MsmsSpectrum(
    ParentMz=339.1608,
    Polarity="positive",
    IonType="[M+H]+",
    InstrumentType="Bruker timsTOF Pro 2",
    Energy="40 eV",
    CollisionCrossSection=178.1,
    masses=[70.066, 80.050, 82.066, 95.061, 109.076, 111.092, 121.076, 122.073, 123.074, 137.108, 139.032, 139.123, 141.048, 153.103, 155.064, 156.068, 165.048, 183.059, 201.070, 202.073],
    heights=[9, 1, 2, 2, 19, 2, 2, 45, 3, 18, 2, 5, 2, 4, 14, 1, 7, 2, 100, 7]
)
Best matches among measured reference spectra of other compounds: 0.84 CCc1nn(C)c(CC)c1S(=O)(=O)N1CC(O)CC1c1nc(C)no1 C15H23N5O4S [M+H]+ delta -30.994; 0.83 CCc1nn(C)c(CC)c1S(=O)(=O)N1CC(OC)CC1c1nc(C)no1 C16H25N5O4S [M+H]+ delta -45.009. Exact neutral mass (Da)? 338.1525. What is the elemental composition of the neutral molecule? C14H22N6O2S. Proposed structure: CCc1nn(C)c(CC)c1S(=O)(=O)NC1CCCn2ncnc21.
